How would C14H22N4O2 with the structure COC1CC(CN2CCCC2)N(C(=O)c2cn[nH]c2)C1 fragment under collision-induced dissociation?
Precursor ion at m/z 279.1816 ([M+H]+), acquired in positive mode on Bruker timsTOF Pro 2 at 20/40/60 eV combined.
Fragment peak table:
above 30% of base peak at m/z 95.0247 [C4H3N2O+], 208.1089 [C10H14N3O2+], 279.1825 [C14H23N4O2+].
5-30% at m/z 82.0661 [C5H8N+], 114.0919 [C6H12NO+].
below 5% at m/z 81.0457, 108.0563 [C5H6N3+], 136.0512 [C6H6N3O+].
CCS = 166.1
